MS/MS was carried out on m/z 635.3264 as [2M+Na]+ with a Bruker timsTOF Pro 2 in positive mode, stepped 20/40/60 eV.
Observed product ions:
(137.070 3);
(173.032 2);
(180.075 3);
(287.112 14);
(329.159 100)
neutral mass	306.1692
formula	C15H22N4O3
fragments	329.159 C15H22N4NaO3+, 287.112 C12H16N4NaO3+, 180.075 C6H11N3NaO2+, 137.070 C5H10N2NaO+
groups	amide, urea, pyridine, pyrrolidine
name	N1-{[2-(propan-2-yloxy)pyridin-3-yl]methyl}pyrrolidine-1,3-dicarboxamide
smiles	CC(C)Oc1ncccc1CNC(=O)N1CCC(C(N)=O)C1
